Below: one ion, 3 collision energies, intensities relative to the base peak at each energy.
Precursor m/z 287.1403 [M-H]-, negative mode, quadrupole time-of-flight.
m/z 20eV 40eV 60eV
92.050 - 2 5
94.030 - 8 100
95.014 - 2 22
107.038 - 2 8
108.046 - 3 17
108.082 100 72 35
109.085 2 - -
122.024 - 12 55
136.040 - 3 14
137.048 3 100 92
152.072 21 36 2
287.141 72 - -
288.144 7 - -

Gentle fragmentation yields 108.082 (C7H10N-) as the main ion, while stronger fragmentation makes 94.030 (C5H4NO-) the main ion.
FRAGMENTS: 152.072 C8H10NO2-; 137.048 C7H7NO2-; 136.040 C7H6NO2-; 108.082 C7H10N-; 108.046 C6H6NO-; 94.030 C5H4NO-
FORMULA: C16H20N2O3
SMILES: COc1cc(NC(=O)c2cc[nH]c2C(C)C)cc(OC)c1
NAME: N-(3,5-dimethoxyphenyl)-2-(propan-2-yl)-1H-pyrrole-3-carboxamide
